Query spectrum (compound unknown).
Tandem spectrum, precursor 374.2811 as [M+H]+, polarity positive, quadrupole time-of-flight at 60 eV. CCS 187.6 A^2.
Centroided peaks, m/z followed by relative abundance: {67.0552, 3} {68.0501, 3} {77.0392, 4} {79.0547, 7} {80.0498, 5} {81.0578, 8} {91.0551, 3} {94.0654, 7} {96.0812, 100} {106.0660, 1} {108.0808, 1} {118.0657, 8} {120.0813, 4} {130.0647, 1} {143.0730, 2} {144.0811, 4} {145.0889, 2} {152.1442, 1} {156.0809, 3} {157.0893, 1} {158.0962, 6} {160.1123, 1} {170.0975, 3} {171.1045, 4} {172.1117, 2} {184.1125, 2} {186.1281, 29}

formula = C22H35N3O2
smiles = C1CC(CNc2ccccc2CN2CCOCC2)CCN1C(=O)CC(C)C
